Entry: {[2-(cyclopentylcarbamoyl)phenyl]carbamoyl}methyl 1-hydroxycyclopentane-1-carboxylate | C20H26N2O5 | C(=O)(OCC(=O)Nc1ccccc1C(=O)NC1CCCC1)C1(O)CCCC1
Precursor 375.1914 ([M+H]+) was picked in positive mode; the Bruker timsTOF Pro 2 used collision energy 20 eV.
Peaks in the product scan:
Large, 30-100%: [86.0965 [C5H12N+] / 178.0503 [C9H8NO3+] / 290.1027 [C15H16NO5+]]
Medium, 5-30%: [95.0495 [C6H7O+] / 263.1392 [C14H19N2O3+] / 272.0921 [C15H14NO4+]]
Small, 0-5%: [85.0652 [C5H9O+] / 245.1278 [C14H17N2O2+]]
